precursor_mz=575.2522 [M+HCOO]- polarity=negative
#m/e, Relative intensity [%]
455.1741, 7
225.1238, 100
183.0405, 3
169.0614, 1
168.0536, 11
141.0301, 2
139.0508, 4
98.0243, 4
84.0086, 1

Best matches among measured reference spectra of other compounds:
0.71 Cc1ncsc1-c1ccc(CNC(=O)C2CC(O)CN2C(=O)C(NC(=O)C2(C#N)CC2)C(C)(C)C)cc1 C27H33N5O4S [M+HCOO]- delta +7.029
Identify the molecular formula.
C27H38N4O5S
Top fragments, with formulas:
225.1238 C11H17N2O3-; 168.0536 C7H8N2O3-; 139.0508 C6H7N2O2-; 98.0243 C4H4NO2-
What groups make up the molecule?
amide; alcohol; carbamate; benzene ring; pyrrolidine; thiazole
Name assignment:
(S,R,S)-AHPC-Boc
Resolved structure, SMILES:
Cc1ncsc1-c1ccc(CNC(=O)C2CC(O)CN2C(=O)C(NC(=O)OC(C)(C)C)C(C)(C)C)cc1
Instrument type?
Orbitrap ID-X
Which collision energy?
merged NCE 15/20/60
